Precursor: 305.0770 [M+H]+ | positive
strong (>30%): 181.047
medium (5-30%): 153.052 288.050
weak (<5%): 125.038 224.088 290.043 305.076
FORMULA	C12H14F2N2O3S
FRAGMENTS	288.050 C12H12F2NO3S+, 181.047 C10H7F2O+, 153.052 C9H7F2+
SMILES	C(=O)(NCCS(N)(=O)=O)C1CC1c1cc(F)ccc1F
INSTRUMENT	Bruker timsTOF Pro 2
COLLISION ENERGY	20 eV
CCS	165.8
